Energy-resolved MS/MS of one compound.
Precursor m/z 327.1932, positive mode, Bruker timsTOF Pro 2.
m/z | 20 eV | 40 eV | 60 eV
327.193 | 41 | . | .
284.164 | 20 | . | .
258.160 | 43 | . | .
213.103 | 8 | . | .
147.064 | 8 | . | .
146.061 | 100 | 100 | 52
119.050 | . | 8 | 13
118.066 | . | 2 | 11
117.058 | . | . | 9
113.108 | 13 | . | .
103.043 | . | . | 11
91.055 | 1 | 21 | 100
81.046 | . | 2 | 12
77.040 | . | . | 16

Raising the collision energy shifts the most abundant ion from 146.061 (C9H8NO+) to 91.055 (C7H7+).
Adduct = [M+H]+
Fragments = 284.164 C16H20N4O+, 258.160 C15H20N3O+, 146.061 C9H8NO+, 119.050 C8H7O+, 118.066 C8H8N+, 113.108 C6H13N2+, 103.043 C7H5N+, 91.055 C7H7+
Formula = C17H22N6O
Smiles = COc1ccc(CN2CC(N(C)C)C(n3ccnn3)C2)cc1C#N
